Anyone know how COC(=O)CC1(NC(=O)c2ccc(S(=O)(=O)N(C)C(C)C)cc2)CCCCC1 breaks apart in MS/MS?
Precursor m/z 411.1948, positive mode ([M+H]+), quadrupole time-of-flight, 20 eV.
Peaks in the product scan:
411.1962:117 379.1699:368 337.1598:81 257.0967:999 215.0492:95 155.1071:97 123.0809:135 95.0861:31
CCS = 203.7
